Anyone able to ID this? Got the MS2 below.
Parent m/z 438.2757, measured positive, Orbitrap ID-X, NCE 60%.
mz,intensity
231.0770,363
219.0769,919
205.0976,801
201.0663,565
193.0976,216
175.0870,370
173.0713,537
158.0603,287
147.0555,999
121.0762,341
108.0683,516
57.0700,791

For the [M+H]+ case the neutral comes to 438.2757 - 1.0073 = 437.2684 Da.
31 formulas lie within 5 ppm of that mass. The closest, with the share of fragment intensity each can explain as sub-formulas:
C23H36FN3O4 -1.3 ppm, 86%
C26H35N3O3 +1.3 ppm, 100%
C21H36ClN7O +3.3 ppm, 81%
C20H36N7O2P +3.7 ppm, 81%
The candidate C26H35N3O3 wins on explained fragment intensity; error +1.3 ppm, RDBE 11.
Taking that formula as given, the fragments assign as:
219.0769 C11H11N2O3+, loss of C15H25N
201.0663 C11H9N2O2+, loss of C15H27NO
175.0870 C10H11N2O+, loss of C16H25NO2
173.0713 C10H9N2O+, loss of C16H27NO2
147.0555 C8H7N2O+, loss of C18H29NO2
108.0683 C6H8N2+, loss of C20H28NO3
57.0700 C4H9+, loss of C22H27N3O3; butyl cation
Substructures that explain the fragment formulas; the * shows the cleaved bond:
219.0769 *NC(=O)Nc1cc(C2CC2C(=O)O)ccc1*
147.0555 *NC(=O)Nc1ccc(C)cc1
Here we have IDO-IN-4, C26H35N3O3, whose SMILES is Cc1ccc(NC(=O)Nc2cc(C3CC3C(=O)O)ccc2N(CC(C)C)CC(C)C)cc1.
Isomeric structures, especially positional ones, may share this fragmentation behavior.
